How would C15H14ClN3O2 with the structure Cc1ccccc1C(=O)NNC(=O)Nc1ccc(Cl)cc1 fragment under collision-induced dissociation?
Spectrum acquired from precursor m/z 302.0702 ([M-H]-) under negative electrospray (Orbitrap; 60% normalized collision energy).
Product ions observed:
over 30%: m/z 149.071 / 57.009 [CHN2O-]
5 to 30%: m/z 41.998 [CNO-]
